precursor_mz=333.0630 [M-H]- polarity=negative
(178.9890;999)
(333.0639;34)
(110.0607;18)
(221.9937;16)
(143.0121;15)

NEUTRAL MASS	334.0696
CANDIDATE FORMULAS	C10H10N10O2S (-1.8 ppm), C14H14ClF3N2O2 (+2.1 ppm), C10H16F2O10 (-2.6 ppm), C15H17F3OS2 (+8.9 ppm); 98 CHNOPSFCl formulas within 10 ppm
FORMULA	C14H14ClF3N2O2
RDBE	7
SMILES	FC(F)(F)c1cc(C(=O)NCC2(C)CCC(=O)N2)ccc1Cl
INSTRUMENT	Bruker timsTOF Pro 2
COLLISION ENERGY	40 eV
CCS	172.7
